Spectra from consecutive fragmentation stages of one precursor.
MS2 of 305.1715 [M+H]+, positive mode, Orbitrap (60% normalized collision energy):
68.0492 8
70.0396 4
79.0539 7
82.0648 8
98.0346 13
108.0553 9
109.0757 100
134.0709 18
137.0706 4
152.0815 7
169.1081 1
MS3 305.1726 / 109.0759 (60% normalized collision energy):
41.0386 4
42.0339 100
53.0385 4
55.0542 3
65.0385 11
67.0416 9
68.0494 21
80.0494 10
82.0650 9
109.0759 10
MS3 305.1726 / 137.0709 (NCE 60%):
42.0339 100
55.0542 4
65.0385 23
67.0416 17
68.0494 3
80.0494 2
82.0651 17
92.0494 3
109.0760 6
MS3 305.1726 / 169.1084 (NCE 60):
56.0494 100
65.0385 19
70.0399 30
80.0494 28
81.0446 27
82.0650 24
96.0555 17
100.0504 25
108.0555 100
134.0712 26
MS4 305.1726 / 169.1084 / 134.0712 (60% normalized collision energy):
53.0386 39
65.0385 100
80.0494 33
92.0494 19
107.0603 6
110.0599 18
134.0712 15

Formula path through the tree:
C14H21N6O2+, minus C8H12N4O2 gives C6H9N2+
C14H21N6O2+, minus C7H12N4O gives C7H9N2O+
C14H21N6O2+, minus C7H8N2O gives C7H13N4O+, minus H5NO gives C7H8N3+
What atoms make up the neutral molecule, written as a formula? C14H20N6O2
2D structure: Cc1cc(C)n(CC(=O)NCC2CCC(c3ncn[nH]3)O2)n1
